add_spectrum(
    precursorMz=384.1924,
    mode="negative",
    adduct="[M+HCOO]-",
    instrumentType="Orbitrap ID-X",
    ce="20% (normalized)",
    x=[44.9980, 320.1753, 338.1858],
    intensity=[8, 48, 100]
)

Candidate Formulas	C17H29ClF3N (+0.4 ppm), C20H25N3O2 (-1.4 ppm), C15H25F4N3O (+2.4 ppm), C14H31Cl2N5 (-4.3 ppm), C13H30FN5S2 (+4.5 ppm); 14 CHNOPSFCl formulas within 5 ppm
Formula	C20H25N3O2
Fragments	338.1858 C20H24N3O2-, 320.1753 C20H22N3O-
